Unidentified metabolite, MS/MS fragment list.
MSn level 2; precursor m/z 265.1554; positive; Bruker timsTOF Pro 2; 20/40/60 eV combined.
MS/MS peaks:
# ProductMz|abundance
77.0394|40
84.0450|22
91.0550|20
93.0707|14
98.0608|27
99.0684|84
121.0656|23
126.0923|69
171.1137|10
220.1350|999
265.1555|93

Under [M+H]+, neutral M equals 265.1554 - 1.0073 = 264.1481 Da.
Within 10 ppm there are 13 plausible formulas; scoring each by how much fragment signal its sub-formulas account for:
C7H20N8OS +0.2 ppm, 93%
C11H21FN2O4 -1.6 ppm, 16%
C14H20N2O3 +2.8 ppm, 100%
C8H21N6O2P +6.7 ppm, 17%
C7H17FN8O2 +8.6 ppm, 18%
The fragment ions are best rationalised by C14H20N2O3 (delta +2.8 ppm, RDBE 6).
Peak-by-peak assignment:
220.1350 C13H18NO2+, loss of formamide (or NH3 + CO) (CH3NO)
126.0923 C7H12NO+, loss of C7H9NO2
99.0684 C5H9NO+, loss of C9H12NO2
77.0394 C6H5+, loss of C8H16N2O3; phenyl
Pieces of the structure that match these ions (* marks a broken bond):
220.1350 *C1C(C)OCCN1CCOc1ccccc1
126.0923 *CCN1CCOC(C)C1*
99.0684 *C1C(C)OCCN1*
77.0394 *c1ccccc1
It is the C14H20N2O3 compound drawn as c1ccccc1OCCN1CCOC(C)C1C(N)=O.
